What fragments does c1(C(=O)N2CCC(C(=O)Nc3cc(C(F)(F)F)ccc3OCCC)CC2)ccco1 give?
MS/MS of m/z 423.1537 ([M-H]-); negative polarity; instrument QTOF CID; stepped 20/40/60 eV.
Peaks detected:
156.027 12 C7H4F2NO-
161.999 2
175.025 17
176.033 26 C7H5F3NO-
182.006 10 C8H2F2NO2-
186.017 3 C8H3F3NO-
202.012 62 C8H3F3NO2-
240.064 4 C12H9F3NO-
363.098 34 C18H14F3N2O3-
381.108 12 C18H16F3N2O4-
423.154 100 C21H22F3N2O4-
